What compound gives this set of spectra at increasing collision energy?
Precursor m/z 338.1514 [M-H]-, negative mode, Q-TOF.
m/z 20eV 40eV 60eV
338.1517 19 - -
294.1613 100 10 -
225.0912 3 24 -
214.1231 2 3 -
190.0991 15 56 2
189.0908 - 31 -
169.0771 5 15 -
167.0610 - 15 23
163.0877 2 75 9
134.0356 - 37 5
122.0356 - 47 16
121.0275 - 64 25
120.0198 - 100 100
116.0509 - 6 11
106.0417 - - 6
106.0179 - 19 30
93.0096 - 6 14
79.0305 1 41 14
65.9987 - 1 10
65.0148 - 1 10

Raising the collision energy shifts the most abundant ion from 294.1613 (C18H20N3O-) to 120.0198 (C5H2N3O-).
FRAGMENTS	294.1613 C18H20N3O-; 190.0991 C10H12N3O-; 134.0356 C6H4N3O-; 122.0356 C5H4N3O-; 120.0198 C5H2N3O-; 116.0509 C8H6N-; 106.0179 C5H2N2O-; 93.0096 C4HN2O-
FORMULA	C19H21N3O3
NAME	5-[cyclopentyl(2-phenylethyl)carbamoyl]pyrazine-2-carboxylic acid
SMILES	C(CN(C(=O)c1cnc(C(=O)O)cn1)C1CCCC1)c1ccccc1
